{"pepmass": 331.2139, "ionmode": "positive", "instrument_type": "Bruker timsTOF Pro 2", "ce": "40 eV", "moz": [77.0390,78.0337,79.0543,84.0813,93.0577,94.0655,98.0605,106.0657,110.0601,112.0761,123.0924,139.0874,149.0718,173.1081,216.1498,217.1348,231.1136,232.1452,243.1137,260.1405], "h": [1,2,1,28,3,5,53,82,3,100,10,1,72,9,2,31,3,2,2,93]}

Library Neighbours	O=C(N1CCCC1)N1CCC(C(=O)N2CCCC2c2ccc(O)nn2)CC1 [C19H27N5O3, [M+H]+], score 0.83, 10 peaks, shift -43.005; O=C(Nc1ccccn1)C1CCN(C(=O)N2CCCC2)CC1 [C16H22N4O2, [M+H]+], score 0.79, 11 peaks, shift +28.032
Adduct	[M+H]+
Formula	C18H26N4O2
Diagnostic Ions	84.0813 = tetrahydropyridinium (piperidine type)
Smiles	O=C(NCCc1cccnc1)C1CCN(C(=O)N2CCCC2)CC1
Name	N-[2-(pyridin-3-yl)ethyl]-1-(pyrrolidine-1-carbonyl)piperidine-4-carboxamide
